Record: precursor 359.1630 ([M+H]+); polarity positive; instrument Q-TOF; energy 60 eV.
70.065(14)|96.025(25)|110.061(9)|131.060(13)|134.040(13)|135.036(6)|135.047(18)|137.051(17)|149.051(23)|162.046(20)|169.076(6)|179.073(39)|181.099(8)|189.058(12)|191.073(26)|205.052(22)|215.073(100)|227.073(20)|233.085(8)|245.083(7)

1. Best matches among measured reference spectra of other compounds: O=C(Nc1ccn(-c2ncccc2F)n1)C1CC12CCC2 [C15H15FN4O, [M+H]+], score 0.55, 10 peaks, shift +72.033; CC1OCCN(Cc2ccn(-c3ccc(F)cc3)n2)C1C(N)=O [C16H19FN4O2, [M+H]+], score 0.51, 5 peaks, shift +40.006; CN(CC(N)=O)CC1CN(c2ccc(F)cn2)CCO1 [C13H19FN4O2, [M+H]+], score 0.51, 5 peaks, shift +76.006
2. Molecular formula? C17H19FN6O2
3. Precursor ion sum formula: C17H20FN6O2+
4. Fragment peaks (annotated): 215.073 C11H8FN4+; 191.073 C9H8FN4+; 179.073 C8H8FN4+
5. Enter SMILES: CN1CC(N2CC(C(=O)Nc3ccn(-c4ncccc4F)n3)CC2=O)C1
